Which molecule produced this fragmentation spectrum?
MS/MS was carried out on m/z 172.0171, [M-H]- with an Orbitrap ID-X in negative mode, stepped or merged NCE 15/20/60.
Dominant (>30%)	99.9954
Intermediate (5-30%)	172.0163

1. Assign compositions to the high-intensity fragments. 99.9954 C4H3ClN-
2. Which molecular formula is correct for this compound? C7H8ClNO2
3. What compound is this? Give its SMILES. c1c(Cl)cc(C(=O)O)n1CC
4. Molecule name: 4-chloro-1-ethyl-1H-pyrrole-2-carboxylic acid
